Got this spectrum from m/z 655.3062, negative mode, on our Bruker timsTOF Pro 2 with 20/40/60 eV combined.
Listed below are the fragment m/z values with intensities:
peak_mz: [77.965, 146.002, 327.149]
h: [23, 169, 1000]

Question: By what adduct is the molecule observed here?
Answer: [2M-H]-
Question: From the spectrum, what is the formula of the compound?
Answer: C14H24N4O3S
Question: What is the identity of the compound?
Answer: N-(2-cyclohexylethyl)-3-(4-sulfamoyl-1H-pyrazol-1-yl)propanamide
Question: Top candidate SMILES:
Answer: n1cc(S(N)(=O)=O)cn1CCC(=O)NCCC1CCCCC1
